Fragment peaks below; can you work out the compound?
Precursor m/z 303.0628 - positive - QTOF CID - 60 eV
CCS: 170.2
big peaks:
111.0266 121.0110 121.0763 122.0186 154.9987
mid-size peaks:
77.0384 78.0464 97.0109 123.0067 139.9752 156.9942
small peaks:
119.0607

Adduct [M+H]+ -> M = 303.0628 - 1.0073 = 302.0555 Da
Only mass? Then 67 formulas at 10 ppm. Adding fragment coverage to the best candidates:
C12H15FN2O2S2 -1.2 ppm, 97%
C10H9F3N6S -2.1 ppm, 79%
C15H14N2OS2 +2.5 ppm, 97%
C11H14N2O6S -5.7 ppm, 79%
C7H10F4N6OS -5.9 ppm, 79%
Result: C15H14N2OS2 (+2.5 ppm, RDBE 10). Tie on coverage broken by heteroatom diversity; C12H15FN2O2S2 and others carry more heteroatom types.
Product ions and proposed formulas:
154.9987 C7H7S2+, loss of C8H8N2O
139.9752 C6H4S2+, loss of C9H11N2O
122.0186 C7H6S+, loss of C8H9N2OS
121.0763 C7H9N2+, loss of C8H6OS2
121.0110 C7H5S+, loss of C8H10N2OS
111.0266 C6H7S+, loss of C9H8N2OS
77.0384 C6H5+, loss of C9H10N2OS2
Substructure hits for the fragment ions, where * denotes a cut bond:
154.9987 *C1SCCc2sccc21
139.9752 *SCCc1sccc1*
121.0763 *N1CCc2cnccc21
111.0266 *CCc1sccc1*
Match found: C15H14N2OS2 / O=C(C1SCCc2sccc21)N1CCc2cnccc21
